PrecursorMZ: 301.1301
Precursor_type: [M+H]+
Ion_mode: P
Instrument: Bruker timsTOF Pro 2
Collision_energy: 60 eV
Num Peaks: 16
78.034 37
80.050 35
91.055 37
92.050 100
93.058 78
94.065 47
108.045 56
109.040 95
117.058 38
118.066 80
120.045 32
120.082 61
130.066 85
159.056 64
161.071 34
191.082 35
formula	C15H16N4O3
smiles	Cc1cc(C(=O)NC2CCOC2c2cccnc2)nc(O)n1
name	2-hydroxy-6-methyl-N-[(2R,3S)-2-(pyridin-3-yl)oxolan-3-yl]pyrimidine-4-carboxamide
